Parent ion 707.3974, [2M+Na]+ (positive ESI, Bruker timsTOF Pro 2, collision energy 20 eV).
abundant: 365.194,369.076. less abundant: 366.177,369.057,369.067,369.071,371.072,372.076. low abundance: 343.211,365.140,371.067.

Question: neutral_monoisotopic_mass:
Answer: 342.2056
Question: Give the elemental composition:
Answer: C19H26N4O2
Question: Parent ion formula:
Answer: C38H52N8NaO4+
Question: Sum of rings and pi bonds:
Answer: 9
